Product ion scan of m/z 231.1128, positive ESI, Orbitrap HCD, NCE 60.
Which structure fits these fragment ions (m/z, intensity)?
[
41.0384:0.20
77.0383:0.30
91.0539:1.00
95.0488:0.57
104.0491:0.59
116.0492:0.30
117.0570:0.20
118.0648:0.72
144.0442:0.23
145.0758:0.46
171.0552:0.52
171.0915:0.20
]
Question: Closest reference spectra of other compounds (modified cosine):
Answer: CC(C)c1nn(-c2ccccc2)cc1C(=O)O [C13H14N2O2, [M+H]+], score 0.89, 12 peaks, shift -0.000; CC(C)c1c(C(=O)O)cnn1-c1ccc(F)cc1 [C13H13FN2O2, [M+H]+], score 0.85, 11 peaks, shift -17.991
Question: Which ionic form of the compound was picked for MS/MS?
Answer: [M+H]+
Question: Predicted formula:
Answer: C13H14N2O2
Question: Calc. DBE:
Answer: 8
Question: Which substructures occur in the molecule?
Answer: carboxylic acid; benzene ring; pyrazole
Question: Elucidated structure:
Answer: n1(-c2ccccc2)ncc(C(=O)O)c1C(C)C
